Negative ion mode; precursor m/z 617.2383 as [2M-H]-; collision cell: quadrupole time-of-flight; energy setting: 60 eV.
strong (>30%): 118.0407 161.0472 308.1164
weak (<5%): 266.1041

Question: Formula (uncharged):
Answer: C16H15N5O2
Question: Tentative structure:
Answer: CC(=O)Nc1ccc(CNC(=O)c2ccc3[nH]nnc3c2)cc1
